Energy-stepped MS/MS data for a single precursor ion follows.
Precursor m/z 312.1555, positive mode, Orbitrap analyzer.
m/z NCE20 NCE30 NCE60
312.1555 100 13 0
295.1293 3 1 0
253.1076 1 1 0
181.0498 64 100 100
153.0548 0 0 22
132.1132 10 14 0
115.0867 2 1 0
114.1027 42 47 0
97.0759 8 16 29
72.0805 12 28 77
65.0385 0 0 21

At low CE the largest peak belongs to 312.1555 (C14H22N3O5+); by high CE, 181.0498 (C9H9O4+) is largest.
1. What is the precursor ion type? [M+H]+
2. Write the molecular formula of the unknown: C14H21N3O5
3. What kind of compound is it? Benzoic acids and derivatives
4. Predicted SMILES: COc1cc(C(=O)OCCCCN=C(N)N)cc(OC)c1O
5. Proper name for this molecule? Leonurine
